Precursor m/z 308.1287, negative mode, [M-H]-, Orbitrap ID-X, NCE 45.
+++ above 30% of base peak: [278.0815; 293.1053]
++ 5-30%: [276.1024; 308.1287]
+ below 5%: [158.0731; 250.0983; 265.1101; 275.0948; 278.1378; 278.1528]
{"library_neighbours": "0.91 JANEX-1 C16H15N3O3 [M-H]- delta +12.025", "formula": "C19H19NO3", "precursor_ion": "C19H18NO3-", "fragments": "293.1053 C18H15NO3-; 278.0815 C17H12NO3-; 276.1024 C18H14NO2-", "smiles": "O(C)c1ccc2c(=O)c(-c3c(C)cc(C)cc3C)c(O)[nH]c2c1"}
